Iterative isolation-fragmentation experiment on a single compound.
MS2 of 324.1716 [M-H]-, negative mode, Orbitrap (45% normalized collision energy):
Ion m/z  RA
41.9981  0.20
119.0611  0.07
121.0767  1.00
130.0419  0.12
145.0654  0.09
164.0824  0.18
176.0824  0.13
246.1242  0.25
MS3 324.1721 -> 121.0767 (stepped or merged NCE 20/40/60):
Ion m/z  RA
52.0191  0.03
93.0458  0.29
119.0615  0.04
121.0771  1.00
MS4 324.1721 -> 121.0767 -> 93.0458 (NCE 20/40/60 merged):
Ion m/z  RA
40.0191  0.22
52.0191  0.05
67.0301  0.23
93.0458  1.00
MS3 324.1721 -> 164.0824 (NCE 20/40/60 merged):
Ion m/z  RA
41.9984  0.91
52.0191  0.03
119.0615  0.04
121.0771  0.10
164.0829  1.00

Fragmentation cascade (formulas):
C19H22N3O2- -(C12H13NO2)-> C7H9N2- -(C2H4)-> C5H5N2-
C19H22N3O2- -(C11H12O)-> C8H10N3O-
What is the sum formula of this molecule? C19H23N3O2. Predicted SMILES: [nH]1nc(C(=O)NCC2(C(O)c3ccccc3)CC2)c2c1CCCC2.
